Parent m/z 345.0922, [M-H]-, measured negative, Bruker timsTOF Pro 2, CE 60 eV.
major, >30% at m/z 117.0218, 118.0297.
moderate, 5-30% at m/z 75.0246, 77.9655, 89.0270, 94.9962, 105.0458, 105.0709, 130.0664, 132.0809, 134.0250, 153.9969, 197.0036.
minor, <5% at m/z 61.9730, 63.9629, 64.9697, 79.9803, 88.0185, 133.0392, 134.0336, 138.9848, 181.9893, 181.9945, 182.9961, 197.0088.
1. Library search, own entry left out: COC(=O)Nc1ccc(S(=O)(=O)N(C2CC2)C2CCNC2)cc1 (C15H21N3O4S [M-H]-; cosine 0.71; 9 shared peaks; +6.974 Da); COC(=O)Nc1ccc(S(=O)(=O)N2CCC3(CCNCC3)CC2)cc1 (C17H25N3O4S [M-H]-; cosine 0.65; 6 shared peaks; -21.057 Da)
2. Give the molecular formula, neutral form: C17H18N2O4S
3. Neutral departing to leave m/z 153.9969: C11H13NO2
4. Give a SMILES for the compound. COC(=O)Nc1ccc(S(=O)(=O)NCC2Cc3ccccc32)cc1
